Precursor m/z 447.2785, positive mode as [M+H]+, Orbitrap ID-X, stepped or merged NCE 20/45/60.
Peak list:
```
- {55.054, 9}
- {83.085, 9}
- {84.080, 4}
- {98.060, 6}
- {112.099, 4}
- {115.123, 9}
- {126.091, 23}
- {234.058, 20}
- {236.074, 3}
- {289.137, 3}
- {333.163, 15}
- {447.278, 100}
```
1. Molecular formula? C24H38N4O2S
2. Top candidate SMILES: CCN1CCN(CCNC(=O)C2CCc3sc(C(=O)N4CCC(C)CC4)cc3C2)CC1
